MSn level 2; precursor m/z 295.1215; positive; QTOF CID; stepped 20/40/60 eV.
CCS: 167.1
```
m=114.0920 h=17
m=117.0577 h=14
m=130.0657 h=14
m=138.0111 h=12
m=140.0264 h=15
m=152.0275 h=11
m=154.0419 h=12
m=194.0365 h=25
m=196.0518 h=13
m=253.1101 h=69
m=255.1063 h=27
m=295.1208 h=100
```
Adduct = [M+H]+
Neutral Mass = 294.1135
Formula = C15H19ClN2O2
Precursor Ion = C15H20ClN2O2+
Smiles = CC1(CNC2CC(=O)N(c3ccccc3Cl)C2)COC1
